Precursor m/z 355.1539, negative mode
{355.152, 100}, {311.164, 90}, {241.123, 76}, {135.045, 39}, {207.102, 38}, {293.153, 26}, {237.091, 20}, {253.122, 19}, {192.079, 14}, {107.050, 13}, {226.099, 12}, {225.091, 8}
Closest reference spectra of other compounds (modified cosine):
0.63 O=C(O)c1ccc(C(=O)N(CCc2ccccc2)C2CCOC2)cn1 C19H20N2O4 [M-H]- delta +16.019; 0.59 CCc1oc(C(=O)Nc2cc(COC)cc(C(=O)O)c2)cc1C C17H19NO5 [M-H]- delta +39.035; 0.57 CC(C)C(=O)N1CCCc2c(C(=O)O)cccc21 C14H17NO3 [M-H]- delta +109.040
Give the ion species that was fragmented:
[M-H]-
Candidate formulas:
C15H33O3PS2 (+0.9 ppm), C12H23F3N6OS (+1.6 ppm), C14H29FN2O3S2 (+2.3 ppm), C19H26F2O2S (-2.8 ppm), C21H24O5 (-3.4 ppm); 33 CHNOPSFCl formulas within 5 ppm
Deduce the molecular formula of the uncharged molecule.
C21H24O5
Identify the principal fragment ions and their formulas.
311.164 C20H23O3-, 241.123 C16H17O2-, 135.045 C8H7O2-
What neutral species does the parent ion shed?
CO2 (carbon dioxide) to 311.164
Which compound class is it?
Stilbenes
Please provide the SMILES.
COc1cc(CCc2ccccc2)c(C(=O)O)c2c1CC(C(C)(C)O)O2
MS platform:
Orbitrap ID-X
Energy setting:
stepped or merged NCE 20/30/60
